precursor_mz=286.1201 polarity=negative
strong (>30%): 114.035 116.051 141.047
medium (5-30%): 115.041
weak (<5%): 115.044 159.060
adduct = [M-H]-
formula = C15H17N3O3
precursor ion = C15H16N3O3-
fragments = 141.047 C9H5N2-; 116.051 C8H6N-; 114.035 C8H4N-
groups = amide, methoxy, benzene ring, indole, pyrrolidine
smiles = C1(C(N)=O)CC(OC)CN1C(=O)c1cccc2cc[nH]c12
instrument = Bruker timsTOF Pro 2
collision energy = 60 eV
ccs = 164.6
